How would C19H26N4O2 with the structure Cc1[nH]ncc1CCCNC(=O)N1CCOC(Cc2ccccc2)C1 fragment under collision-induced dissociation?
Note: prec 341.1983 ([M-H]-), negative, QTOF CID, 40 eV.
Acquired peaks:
HIGH	91.056 [C7H7-]	164.083
MID	84.046 [C4H6NO-]	107.061 [C6H7N2-]
LOW	119.053 [C8H7O-]	146.099 [C10H12N-]
CCS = 182.8
